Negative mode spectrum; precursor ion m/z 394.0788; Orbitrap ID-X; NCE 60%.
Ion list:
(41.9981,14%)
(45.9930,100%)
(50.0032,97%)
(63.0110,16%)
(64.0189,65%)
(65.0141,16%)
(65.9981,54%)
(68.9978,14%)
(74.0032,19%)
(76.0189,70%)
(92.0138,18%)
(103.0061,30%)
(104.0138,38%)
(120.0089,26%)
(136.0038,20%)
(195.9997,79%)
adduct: [M]-
neutral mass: 394.0788
precursor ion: C18H12N5O6-
fragments: 195.9997 C6H2N3O5-, 45.9930 NO2-
formula: C18H12N5O6
class: Benzenoids > Benzene and substituted derivatives > Nitrobenzenes
groups: aniline nitrogen, nitro, benzene ring
smiles: [N+](=O)([O-])c1cc([N+](=O)[O-])c([N]N(c2ccccc2)c2ccccc2)c([N+](=O)[O-])c1
name: 1,1-Diphenyl-2-picrylhydrazyl
